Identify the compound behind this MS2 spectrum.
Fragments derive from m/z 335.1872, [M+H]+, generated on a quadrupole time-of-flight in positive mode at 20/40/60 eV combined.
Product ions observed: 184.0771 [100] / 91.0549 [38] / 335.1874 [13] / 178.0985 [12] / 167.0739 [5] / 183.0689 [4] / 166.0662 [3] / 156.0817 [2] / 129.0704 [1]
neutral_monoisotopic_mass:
334.1794
Formula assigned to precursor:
C20H23N4O+
Main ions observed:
184.0771 C12H10NO+, 178.0985 C9H12N3O+, 91.0549 C7H7+
What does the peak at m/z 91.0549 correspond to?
C7H7+
Loss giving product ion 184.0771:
C8H13N3
Which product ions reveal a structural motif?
91.0549 = benzyl/tropylium
Deduce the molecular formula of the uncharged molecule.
C20H22N4O
Q: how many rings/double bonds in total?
12
Predicted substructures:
amide; benzene ring; piperidine; pyrazole
Identify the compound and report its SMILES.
C(c1ccccc1)n1cccc1C(=O)N1CCCC(n2cccn2)C1
What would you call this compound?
1-(1-benzyl-1H-pyrrole-2-carbonyl)-3-(1H-pyrazol-1-yl)piperidine
